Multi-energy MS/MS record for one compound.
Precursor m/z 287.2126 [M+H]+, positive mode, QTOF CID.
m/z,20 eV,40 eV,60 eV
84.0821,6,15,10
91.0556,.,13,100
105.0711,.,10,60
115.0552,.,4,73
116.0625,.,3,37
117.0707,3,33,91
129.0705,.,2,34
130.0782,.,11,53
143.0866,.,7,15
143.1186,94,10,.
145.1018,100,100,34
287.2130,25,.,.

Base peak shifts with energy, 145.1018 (C11H13+) first, then 91.0556 (C7H7+) at the top of the ramp.
FRAGMENTS	145.1018 C11H13+; 143.1186 C7H15N2O+; 143.0866 C11H11+; 130.0782 C10H10+; 129.0705 C10H9+; 117.0707 C9H9+; 116.0625 C9H8+; 115.0552 C9H7+
FORMULA	C18H26N2O
SMILES	CC(=O)NC1CCN(C2CCCCc3ccccc32)CC1
